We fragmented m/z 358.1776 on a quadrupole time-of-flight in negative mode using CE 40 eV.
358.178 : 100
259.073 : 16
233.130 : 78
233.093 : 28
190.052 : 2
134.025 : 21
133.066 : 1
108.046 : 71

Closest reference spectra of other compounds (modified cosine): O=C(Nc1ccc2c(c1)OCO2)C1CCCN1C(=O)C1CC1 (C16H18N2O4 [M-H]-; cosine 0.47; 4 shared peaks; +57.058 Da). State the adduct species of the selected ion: [M-H]-. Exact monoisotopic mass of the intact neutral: 359.1845. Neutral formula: C19H25N3O4. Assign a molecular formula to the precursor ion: C19H24N3O4-. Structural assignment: c1c(NC(=O)C2CC(=O)N(C)C2)ccc(C(=O)NC2CCCCC2)c1O.
